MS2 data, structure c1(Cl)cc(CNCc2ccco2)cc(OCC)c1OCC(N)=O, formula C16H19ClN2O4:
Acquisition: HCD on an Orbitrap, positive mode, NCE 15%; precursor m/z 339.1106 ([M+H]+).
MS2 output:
81.0333:9 184.0524:10 185.0364:10 197.0000:2 242.0577:100
